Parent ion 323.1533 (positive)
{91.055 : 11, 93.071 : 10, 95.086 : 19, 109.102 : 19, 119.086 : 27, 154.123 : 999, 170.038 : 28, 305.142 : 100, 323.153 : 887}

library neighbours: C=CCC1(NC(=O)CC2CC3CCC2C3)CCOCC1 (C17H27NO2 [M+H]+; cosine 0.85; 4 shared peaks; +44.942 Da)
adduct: [M+H]+
neutral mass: 322.1448
formula: C17H23ClN2O2
neutral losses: H2O (water) to 305.142
rdbe: 7
smiles: O=C(CCN1CCCCC1C1(O)CC1)Nc1ccccc1Cl
instrument: Bruker timsTOF Pro 2
collision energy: 20 eV
